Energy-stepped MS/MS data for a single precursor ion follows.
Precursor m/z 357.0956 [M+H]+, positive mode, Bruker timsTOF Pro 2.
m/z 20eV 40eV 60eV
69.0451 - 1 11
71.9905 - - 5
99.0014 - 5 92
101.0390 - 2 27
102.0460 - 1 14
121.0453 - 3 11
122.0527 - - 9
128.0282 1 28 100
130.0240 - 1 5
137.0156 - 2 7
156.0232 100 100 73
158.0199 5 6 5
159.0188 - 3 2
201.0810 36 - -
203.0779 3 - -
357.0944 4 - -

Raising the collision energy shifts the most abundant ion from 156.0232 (C5H6N3OS+) to 128.0282 (C4H6N3S+).
Write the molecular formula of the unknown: C15H18ClFN4OS
Name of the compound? 2-(3-{[1-(3-chloro-4-fluorophenyl)ethyl]sulfanyl}-5-methyl-4H-1,2,4-triazol-4-yl)-N,N-dimethylacetamide
Please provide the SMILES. Cc1nnc(SC(C)c2ccc(F)c(Cl)c2)n1CC(=O)N(C)C
